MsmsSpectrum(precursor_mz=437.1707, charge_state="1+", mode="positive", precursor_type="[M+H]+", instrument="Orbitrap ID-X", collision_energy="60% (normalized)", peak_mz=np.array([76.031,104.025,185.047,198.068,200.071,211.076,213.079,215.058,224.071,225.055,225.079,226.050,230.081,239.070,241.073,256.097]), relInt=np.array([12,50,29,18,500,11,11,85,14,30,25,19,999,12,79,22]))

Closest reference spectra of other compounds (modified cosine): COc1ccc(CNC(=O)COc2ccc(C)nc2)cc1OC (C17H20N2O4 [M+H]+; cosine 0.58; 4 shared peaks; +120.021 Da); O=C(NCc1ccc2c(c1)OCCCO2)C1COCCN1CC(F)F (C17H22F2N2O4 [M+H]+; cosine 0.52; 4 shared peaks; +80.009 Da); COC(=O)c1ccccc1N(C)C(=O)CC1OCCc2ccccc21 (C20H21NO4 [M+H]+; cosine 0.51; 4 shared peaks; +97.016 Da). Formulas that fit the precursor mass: C24H24N2O6 (0.0 ppm), C23H30FO3PS (-0.7 ppm), C11H23F3N8O7 (-1.7 ppm); 105 CHNOPSFCl formulas within 5 ppm. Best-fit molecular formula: C24H24N2O6. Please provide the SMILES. COc1ccc(NC(=O)c2cccc(C(=O)Nc3ccc(OC)cc3OC)c2)c(OC)c1.
